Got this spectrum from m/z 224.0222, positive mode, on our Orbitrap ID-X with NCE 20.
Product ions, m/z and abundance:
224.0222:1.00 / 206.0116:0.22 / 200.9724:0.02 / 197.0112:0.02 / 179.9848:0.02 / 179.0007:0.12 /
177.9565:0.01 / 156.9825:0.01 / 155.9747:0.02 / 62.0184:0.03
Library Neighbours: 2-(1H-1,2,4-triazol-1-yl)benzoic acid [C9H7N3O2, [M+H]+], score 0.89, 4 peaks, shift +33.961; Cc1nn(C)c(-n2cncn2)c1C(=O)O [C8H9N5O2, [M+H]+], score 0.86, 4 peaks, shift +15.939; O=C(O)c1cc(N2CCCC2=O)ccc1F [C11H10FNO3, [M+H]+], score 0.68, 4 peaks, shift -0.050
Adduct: [M+H]+
Neutral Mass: 223.0149
Formula: C9H6ClN3O2
Fragments: 206.0116 C9H5ClN3O+
Smiles: O=C(O)c1cc(Cl)ccc1-n1cncn1
Name: 5-CHLORO-2-(1H-1,2,4-TRIAZOL-1-YL)BENZOIC ACID
